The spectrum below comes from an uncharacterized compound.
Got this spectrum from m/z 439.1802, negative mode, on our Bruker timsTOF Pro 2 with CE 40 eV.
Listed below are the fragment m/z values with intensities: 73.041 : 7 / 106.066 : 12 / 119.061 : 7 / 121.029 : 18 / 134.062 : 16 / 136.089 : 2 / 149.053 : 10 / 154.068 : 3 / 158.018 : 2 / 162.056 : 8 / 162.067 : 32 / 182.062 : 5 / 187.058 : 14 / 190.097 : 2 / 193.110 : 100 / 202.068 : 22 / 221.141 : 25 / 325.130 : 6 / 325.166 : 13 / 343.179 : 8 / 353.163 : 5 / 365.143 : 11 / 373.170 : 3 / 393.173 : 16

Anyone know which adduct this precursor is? [M+HCOO]-. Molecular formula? C19H24F2N4O3. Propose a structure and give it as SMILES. c1(OC(F)F)ccc(CN(C)C(=O)NC2CCc3[nH]ncc3C2)cc1OCC. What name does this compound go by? 1-{[4-(difluoromethoxy)-3-ethoxyphenyl]methyl}-1-methyl-3-(4,5,6,7-tetrahydro-1H-indazol-5-yl)urea.
